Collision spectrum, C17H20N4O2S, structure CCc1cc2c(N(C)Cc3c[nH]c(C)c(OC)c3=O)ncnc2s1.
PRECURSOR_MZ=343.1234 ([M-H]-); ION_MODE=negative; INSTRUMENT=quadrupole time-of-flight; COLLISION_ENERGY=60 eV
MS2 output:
         m/z       height
-------------------------
     176.028          100
     162.013           92
     177.036           56
     192.059           34
     163.033            9
     150.026            4
     136.023            3
     135.003            3
     161.018            2
CCS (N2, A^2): 181.2
